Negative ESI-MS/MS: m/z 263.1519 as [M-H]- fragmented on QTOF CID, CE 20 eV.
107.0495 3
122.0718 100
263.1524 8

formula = C13H20N4O2
precursor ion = C13H19N4O2-
smiles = CC1(C)OCCC1NC(=O)Nc1cnc(CC)nc1
name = 3-(2,2-dimethyloxolan-3-yl)-1-(2-ethylpyrimidin-5-yl)urea
